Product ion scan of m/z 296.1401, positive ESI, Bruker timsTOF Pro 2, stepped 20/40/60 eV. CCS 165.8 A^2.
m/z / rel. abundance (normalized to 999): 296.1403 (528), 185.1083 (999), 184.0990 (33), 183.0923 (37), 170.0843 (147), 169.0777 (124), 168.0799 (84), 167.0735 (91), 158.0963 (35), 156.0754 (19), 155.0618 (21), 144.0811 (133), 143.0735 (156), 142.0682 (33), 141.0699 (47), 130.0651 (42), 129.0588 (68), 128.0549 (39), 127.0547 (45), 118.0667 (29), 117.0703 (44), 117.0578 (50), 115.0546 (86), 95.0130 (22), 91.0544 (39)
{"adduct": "[M+H]+", "formula": "C17H17N3O2", "smiles": "n1c(C)cc(C)n1-c1ccccc1CNC(=O)c1ccco1", "name": "N-{[2-(3,5-dimethyl-1H-pyrazol-1-yl)phenyl]methyl}furan-2-carboxamide"}
